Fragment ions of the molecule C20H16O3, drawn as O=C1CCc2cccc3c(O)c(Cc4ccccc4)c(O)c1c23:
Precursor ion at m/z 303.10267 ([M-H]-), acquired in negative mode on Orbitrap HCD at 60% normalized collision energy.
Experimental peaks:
{"mz": [303.10150, 184.05199, 212.04688, 259.11176, 301.08606, 211.03899, 285.09103, 225.05496, 258.10370, 257.09595, 183.04402], "y": [100, 71, 22, 21, 19, 7, 6, 3, 3, 3, 2]}
